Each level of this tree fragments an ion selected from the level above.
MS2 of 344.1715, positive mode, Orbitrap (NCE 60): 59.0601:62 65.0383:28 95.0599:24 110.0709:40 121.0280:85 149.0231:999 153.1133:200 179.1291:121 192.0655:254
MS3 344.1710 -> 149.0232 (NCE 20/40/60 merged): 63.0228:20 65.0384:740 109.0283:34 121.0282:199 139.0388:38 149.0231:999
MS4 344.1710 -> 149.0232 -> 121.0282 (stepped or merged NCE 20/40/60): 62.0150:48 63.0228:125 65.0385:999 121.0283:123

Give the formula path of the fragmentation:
C17H22N5O3+ -(C9H17N5)-> C8H5O3+ -(CO)-> C7H5O2+
1. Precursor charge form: [M+H]+
2. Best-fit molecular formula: C17H21N5O3
3. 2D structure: c12cc(C(=O)NCCNc3cc(NCC)nc(C)n3)ccc1OCO2
